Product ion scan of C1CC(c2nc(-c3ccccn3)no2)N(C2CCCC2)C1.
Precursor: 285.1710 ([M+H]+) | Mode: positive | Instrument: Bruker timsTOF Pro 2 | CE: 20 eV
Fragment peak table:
Mass	Abund	Ion
285.172	90	C16H21N4O+
217.109	10	C11H13N4O+
148.051	75	C7H6N3O+
138.128	79	C9H16N+
120.055	2	C6H6N3+
70.065	100	C4H8N+
CCS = 169.6
